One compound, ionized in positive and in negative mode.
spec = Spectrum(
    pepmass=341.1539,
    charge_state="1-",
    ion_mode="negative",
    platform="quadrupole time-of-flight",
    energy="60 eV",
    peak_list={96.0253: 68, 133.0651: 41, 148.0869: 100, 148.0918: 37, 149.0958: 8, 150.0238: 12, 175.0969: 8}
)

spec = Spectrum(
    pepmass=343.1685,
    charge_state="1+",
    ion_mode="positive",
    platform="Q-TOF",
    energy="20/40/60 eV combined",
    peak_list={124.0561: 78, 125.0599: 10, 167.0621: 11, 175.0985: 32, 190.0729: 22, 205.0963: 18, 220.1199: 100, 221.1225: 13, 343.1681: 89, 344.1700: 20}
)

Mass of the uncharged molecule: 342.1612 from 341.1539 as [M-H]-; 342.1612 from 343.1685 as [M+H]+.
1. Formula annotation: C17H19FN6O
2. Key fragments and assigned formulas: from the [M+H]+ precursor, 220.1199 C10H14N5O+; 205.0963 C9H11N5O+; 190.0729 C8H8N5O+; 167.0621 C8H8FN2O+; 124.0561 C7H7FN+
3. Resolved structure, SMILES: CC(NC(=O)c1cc(C(C)(C)C)n2ncnc2n1)c1cncc(F)c1
4. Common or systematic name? 7-tert-butyl-N-[1-(5-fluoropyridin-3-yl)ethyl]-[1,2,4]triazolo[1,5-a]pyrimidine-5-carboxamide
